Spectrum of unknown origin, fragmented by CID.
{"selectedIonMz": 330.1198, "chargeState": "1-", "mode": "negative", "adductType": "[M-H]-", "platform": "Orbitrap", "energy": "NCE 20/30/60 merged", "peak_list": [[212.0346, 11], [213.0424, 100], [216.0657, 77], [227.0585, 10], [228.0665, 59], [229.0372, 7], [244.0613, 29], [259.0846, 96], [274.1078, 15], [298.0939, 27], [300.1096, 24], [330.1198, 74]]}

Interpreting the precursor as [M-H]- gives M = 330.1198 + 1.0073, i.e. 331.1271 Da.
With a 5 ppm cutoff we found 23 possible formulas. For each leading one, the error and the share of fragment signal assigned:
C10H18ClN9O2 -0.4 ppm, 100%
C11H21F3N3O3P -0.6 ppm, 41%
C13H19F2N5OS -2.3 ppm, 100%
C15H17N5O4 -3.0 ppm, 100%
C12H26FNO4S2 -5.0 ppm, 68%
Fragment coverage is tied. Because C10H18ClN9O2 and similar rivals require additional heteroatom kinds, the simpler C15H17N5O4 is chosen (-3.0 ppm; RDBE 10).
Assign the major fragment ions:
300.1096 C14H14N5O3-, loss of formaldehyde (CH2O)
298.0939 C14H12N5O3-, loss of methanol (CH4O)
228.0665 C13H10NO3-, loss of C2H6N4O
Structure: COC(=O)C1=C(C)Nc2nnnn2C1c1ccc(OC)cc1OC (C15H17N5O4).
Exact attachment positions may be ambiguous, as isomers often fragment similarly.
